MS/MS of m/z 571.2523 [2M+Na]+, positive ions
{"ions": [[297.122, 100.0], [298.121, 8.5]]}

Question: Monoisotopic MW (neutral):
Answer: 274.1317
Question: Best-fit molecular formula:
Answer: C15H18N2O3
Question: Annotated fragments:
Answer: 297.122 C15H18N2NaO3+
Question: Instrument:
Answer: Bruker timsTOF Pro 2
Question: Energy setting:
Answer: 20/40/60 eV combined
Question: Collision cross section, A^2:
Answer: 235.4
